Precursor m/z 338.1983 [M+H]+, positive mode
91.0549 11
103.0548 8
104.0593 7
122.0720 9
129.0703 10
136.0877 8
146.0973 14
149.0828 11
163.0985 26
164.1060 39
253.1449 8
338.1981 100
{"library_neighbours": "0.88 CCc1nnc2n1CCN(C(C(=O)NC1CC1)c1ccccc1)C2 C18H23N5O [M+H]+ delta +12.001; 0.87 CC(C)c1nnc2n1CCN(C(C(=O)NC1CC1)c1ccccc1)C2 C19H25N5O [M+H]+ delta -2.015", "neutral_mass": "337.1903", "formula": "C19H23N5O", "fragments": "163.0985 C8H11N4+, 149.0828 C7H9N4+, 146.0973 C10H12N+, 136.0877 C7H10N3+, 129.0703 C10H9+, 122.0720 C6H8N3+, 103.0548 C8H7+, 91.0549 C7H7+", "smiles": "O=C(NC1CC1)C(c1ccccc1)N1CCn2c(nnc2C2CC2)C1", "name": "N-cyclopropyl-2-{3-cyclopropyl-5H,6H,7H,8H-[1,2,4]triazolo[4,3-a]pyrazin-7-yl}-2-phenylacetamide", "instrument": "Bruker timsTOF Pro 2", "collision_energy": "20/40/60 eV combined", "ccs": "181.9"}
